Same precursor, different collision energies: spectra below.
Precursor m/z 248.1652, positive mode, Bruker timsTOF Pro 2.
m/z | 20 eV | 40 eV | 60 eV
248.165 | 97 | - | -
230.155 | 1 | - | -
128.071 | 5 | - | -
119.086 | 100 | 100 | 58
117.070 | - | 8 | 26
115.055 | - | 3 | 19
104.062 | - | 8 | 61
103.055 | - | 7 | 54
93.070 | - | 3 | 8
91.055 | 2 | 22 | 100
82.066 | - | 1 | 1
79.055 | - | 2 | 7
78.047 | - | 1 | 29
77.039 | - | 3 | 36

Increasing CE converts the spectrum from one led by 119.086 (C9H11+) to one led by 91.055 (C7H7+).
Adduct	[M+H]+
Fragments	119.086 C9H11+; 117.070 C9H9+; 115.055 C9H7+; 104.062 C8H8+; 103.055 C8H7+; 91.055 C7H7+; 78.047 C6H6+; 77.039 C6H5+
Formula	C15H21NO2
Smiles	CCc1cccc(CN2CCC(C(=O)O)CC2)c1
